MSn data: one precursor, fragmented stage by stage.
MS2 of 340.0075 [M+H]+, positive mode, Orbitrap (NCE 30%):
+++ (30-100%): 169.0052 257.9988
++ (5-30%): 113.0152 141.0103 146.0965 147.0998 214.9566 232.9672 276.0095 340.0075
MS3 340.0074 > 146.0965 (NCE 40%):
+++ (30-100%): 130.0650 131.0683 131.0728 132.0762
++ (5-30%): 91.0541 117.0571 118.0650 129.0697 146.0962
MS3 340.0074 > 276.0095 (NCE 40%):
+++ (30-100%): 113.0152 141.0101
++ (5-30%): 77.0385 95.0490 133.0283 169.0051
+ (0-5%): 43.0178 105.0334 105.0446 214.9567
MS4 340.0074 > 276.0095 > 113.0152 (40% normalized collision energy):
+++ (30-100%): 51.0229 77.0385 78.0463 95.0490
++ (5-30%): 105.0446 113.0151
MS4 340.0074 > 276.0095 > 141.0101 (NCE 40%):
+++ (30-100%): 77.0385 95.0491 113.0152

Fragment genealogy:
C11H15ClNO5S2+ -(CH4OS)-> C10H11ClNO4S+ -(C4H5NO4S)-> C6H6Cl+
C11H15ClNO5S2+ -(CH4OS)-> C10H11ClNO4S+ -(C3H5NO3S)-> C7H6ClO+
Q: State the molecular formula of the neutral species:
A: C11H14ClNO5S2
Q: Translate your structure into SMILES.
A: Cc1c(C(=O)O)cc(Cl)cc1S(=O)(=O)NCC[S+](C)[O-]
